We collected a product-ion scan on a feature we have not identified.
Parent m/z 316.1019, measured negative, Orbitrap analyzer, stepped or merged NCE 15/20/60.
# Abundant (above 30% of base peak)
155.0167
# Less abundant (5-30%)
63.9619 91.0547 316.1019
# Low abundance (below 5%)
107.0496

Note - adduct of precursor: [M-H]-
What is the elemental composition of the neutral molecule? C17H19NO3S
Putative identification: N-phenyl-4-tosylbutanamide
Suggested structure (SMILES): Cc1ccc(S(=O)(=O)CCCC(=O)Nc2ccccc2)cc1
